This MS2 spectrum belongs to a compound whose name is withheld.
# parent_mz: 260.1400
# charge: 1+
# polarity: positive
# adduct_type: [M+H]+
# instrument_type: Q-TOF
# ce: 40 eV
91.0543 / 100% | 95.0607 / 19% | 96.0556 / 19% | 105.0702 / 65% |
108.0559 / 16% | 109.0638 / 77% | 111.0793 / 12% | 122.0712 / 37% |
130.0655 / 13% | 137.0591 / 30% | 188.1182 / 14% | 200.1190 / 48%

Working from [M+H]+: M = 260.1400 - 1.0073 = 259.1327 Da.
Within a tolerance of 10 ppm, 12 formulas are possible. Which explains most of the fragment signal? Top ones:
C11H18FN3O3 -1.9 ppm, 94%
C14H17N3O2 +2.5 ppm, 100%
C7H14FN9O +8.4 ppm, 100%
Result: C14H17N3O2 (+2.5 ppm, RDBE 8). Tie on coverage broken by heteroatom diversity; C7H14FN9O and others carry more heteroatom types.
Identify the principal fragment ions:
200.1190 C12H14N3+, loss of C2H4O2
122.0712 C6H8N3+, loss of C8H10O2
105.0702 C8H9+, loss of C6H9N3O2
96.0556 C4H6N3+, loss of C10H12O2
91.0543 C7H7+, loss of C7H11N3O2; benzyl/tropylium
Answer: C14H17N3O2, C(Cc1cc(NC(=O)COC)[nH]n1)c1ccccc1
Isomers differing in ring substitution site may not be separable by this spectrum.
